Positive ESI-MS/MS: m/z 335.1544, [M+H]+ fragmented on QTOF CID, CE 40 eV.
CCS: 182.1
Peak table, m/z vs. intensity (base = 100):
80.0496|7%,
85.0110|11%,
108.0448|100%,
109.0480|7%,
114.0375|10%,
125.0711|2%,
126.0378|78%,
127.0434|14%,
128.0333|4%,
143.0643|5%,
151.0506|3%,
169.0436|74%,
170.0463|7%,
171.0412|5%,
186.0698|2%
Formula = C16H22N4O2S
Groups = urea, pyridine, thiazole
Name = 3-[(2,4-dimethyl-1,3-thiazol-5-yl)methyl]-1-[(2-propoxypyridin-3-yl)methyl]urea
Smiles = CCCOc1ncccc1CNC(=O)NCc1sc(C)nc1C
